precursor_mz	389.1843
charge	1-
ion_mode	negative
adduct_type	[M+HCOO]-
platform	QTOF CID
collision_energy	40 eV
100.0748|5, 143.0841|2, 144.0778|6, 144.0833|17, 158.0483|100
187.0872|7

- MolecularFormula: C18H24N4O3
- Structure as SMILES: CCc1noc(-c2ccc(CCNC(=O)N3CCCC(O)C3)cc2)n1
